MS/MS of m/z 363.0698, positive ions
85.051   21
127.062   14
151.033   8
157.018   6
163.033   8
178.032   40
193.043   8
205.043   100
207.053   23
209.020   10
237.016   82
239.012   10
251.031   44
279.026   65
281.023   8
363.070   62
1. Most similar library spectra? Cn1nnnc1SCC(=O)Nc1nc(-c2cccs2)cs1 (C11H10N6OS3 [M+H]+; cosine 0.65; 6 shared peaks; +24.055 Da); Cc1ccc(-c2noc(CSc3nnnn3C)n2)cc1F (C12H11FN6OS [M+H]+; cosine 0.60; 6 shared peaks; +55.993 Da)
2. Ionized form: [M+H]+
3. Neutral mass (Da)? 362.0620
4. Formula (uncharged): C14H14N6O2S2
5. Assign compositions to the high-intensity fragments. 279.026 C12H11N2O2S2+; 251.031 C11H11N2OS2+; 209.020 C9H9N2S2+; 205.043 C10H9N2OS+; 193.043 C9H9N2OS+; 163.033 C8H7N2S+; 127.062 C4H7N4O+; 85.051 C2H5N4+
6. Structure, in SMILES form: O=C(CSCc1nc2sc3c(c2c(=O)[nH]1)CCC3)Nc1nnc[nH]1
7. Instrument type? Bruker timsTOF Pro 2
8. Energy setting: stepped 20/40/60 eV
9. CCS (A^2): 180.8
